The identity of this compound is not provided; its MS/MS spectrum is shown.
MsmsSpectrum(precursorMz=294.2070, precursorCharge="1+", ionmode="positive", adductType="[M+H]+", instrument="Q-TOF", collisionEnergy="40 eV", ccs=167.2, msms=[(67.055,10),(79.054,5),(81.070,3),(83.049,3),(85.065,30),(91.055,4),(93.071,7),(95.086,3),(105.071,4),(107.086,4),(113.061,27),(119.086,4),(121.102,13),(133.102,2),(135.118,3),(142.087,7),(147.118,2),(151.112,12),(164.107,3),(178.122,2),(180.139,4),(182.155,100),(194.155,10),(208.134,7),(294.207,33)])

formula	C17H27NO3
groups	amide; pyrrolidine
smiles	O=C(C1CCCOC1)N1CC2(CCOCC2)C2CCCC21
